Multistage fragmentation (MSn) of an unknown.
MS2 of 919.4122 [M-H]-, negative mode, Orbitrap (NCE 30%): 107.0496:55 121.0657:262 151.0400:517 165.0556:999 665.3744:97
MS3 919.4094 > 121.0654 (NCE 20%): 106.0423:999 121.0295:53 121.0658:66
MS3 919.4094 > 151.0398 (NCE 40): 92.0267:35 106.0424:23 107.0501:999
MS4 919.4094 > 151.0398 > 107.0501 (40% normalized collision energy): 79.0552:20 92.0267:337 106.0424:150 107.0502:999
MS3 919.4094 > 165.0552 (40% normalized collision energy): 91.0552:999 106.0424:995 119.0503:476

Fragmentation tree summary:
C50H63O16- -(C42H54O15)-> C8H9O-
C50H63O16- -(C41H54O13)-> C9H9O3-
- Neutral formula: C50H64O16
- Can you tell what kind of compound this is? Phenylpropanoids and polyketides > Macrolides and analogues
- Which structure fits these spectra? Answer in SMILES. O(C(=O)c1c(C)cccc1OC)C1CC(OC2C(O)CC(OC3CCCC4C3C=CC3CCCCC=CC5C=C(C(=O)O)C(C)CC56OC(=O)C(=C6O)OC(=O)C34C)OC2C)OC(C)C1O
- Which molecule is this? Deschlorothricin
